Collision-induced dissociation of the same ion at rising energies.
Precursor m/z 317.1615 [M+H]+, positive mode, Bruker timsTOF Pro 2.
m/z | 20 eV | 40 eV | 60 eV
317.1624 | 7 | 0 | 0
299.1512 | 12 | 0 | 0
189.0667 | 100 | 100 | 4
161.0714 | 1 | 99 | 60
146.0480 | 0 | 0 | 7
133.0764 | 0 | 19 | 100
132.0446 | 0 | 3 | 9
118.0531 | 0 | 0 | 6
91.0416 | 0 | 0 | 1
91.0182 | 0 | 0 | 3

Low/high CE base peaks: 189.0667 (C10H9N2O2+) / 133.0764 (C8H9N2+).
1. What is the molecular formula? C16H20N4O3
2. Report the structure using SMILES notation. CN(C)c1nc2cc(C(=O)NCCC3CCC(=O)N3)ccc2o1
